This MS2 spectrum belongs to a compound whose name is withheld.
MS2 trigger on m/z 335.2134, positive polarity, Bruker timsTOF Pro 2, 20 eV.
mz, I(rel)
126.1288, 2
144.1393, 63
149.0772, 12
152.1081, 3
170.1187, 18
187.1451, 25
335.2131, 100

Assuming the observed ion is [M+H]+, M is 335.2134 - 1.0073 = 334.2061 Da.
Elemental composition C19H27FN2O2 (+1.4 ppm, RDBE 7), picked from 19 formulas within 10 ppm.
Candidate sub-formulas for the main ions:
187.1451 C9H19N2O2+, loss of C10H9F
170.1187 C9H16NO2+, loss of C10H12FN
149.0772 C10H10F+, loss of C9H18N2O2
144.1393 C8H18NO+, loss of C11H10FNO
Annotation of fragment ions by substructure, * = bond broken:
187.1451 *NC(=O)N1CCCC(CCO)CC1
170.1187 *C(=O)N1CCCC(CCO)CC1
149.0772 *C1CCCc2ccc(F)cc21
144.1393 *N1CCCC(CCO)CC1
Annotation: C(CO)C1CCCN(C(=O)NC2CCCc3ccc(F)cc32)CC1, C19H27FN2O2
Note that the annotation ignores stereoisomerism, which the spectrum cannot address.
